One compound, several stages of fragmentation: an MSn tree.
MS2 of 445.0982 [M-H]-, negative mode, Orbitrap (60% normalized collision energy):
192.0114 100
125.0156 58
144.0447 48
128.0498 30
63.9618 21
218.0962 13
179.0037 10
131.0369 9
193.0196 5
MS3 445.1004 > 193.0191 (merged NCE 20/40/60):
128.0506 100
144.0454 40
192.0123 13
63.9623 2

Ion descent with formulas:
C22H22ClN2O4S- -(C13H15ClNO2)-> C9H7NO2S-
1. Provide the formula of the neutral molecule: C22H23ClN2O4S
2. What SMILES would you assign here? O=C(Cn1cc(S(=O)(=O)Cc2ccccc2Cl)c2ccccc21)NCC1CCCO1
